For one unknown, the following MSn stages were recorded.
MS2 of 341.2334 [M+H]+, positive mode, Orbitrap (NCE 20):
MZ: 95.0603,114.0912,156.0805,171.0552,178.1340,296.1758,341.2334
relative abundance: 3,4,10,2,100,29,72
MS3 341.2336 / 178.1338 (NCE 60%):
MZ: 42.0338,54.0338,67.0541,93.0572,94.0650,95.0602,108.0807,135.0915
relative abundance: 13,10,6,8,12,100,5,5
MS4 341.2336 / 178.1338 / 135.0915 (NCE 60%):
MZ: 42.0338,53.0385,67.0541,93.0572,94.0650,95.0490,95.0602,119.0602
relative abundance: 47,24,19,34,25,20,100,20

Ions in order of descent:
C20H29N4O+, minus C10H13NO gives C10H16N3+, minus C2H5N gives C8H11N2+
formula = C20H28N4O
smiles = n1(C)cc(CC2CCN(CC(=O)Nc3ccccc3C(C)C)C2)cn1
